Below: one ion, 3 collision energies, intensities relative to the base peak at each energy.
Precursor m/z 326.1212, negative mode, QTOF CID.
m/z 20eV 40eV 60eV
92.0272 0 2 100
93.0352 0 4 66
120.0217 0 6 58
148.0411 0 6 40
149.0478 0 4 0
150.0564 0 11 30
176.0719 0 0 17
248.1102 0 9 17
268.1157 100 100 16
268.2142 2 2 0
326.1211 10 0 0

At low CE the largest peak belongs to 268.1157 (C14H16F2NO2-); by high CE, 92.0272 (C6H4O-) is largest.
Q: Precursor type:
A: [M-H]-
Q: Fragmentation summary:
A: 268.1157 C14H16F2NO2-, 176.0719 C10H10NO2-, 150.0564 C8H8NO2-, 120.0217 C7H4O2-, 93.0352 C6H5O-, 92.0272 C6H4O-
Q: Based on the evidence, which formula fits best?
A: C16H19F2NO4
Q: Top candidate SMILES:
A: N(C)(C(=O)c1ccc(OCC(=O)O)cc1)C1CCC(F)(F)CC1
